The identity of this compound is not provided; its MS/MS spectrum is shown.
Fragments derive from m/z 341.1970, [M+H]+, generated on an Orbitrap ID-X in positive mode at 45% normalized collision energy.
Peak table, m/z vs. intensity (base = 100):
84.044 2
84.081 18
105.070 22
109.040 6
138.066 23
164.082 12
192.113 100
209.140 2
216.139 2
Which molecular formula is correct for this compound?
C19H24N4O2
What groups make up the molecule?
amide, aniline nitrogen, benzene ring, piperidine, pyrimidine
Proposed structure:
Cc1ccc(CC(=O)NC2CCCN(c3nc(C)cc(=O)[nH]3)C2)cc1
